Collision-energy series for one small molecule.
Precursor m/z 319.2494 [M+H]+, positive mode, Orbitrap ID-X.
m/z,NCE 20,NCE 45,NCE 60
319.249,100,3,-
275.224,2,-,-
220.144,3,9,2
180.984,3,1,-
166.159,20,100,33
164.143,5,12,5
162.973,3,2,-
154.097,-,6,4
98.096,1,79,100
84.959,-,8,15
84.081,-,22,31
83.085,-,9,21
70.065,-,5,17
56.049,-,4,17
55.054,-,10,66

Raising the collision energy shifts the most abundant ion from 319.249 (C18H31N4O+) to 98.096 (C6H12N+).
{"formula": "C18H30N4O", "smiles": "COCc1nc(C)cc(NC2CCN(CC3CCCC3)CC2)n1"}
